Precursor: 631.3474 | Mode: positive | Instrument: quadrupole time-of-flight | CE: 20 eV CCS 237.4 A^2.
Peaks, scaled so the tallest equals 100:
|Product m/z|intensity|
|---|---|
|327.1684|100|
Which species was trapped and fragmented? [2M+Na]+
Molecule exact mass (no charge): 304.1787
Molecular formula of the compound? C17H24N2O3
